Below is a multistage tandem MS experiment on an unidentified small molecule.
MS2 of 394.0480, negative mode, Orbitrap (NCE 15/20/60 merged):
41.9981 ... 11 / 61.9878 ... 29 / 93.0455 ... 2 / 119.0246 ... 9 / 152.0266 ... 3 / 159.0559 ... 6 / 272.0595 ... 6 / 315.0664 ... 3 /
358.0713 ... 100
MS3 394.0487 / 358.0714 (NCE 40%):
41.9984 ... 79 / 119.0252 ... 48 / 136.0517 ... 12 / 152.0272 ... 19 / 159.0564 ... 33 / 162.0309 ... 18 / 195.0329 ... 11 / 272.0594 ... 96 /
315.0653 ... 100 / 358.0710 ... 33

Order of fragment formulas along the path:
C16H14Cl2N5O3-, minus ClH gives C16H13ClN5O3-
Question: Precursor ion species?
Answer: [M+Cl]-
Question: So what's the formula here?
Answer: C16H14ClN5O3
Question: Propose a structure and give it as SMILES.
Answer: c1(N2CCNC2=O)cc(C(=O)Nc2ccc(C(N)=O)nc2)ccc1Cl
